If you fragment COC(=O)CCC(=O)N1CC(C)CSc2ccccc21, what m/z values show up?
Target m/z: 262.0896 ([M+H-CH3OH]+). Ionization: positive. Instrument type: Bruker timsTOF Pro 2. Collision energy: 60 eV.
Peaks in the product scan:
109.011, 11 / 123.029, 24 / 124.022, 8 / 136.017, 45 / 136.022, 100 / 149.030, 24
